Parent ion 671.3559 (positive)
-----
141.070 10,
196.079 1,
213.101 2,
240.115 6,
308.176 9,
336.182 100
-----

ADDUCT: [2M+H]+
FORMULA: C19H21N5O
FRAGMENTS: 336.182 C19H22N5O+; 141.070 C11H9+
SMILES: O=C(Cn1cnnn1)N(Cc1cccc2ccccc12)C1CCCC1
INSTRUMENT: Bruker timsTOF Pro 2
COLLISION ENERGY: 20 eV
CCS: 277.1
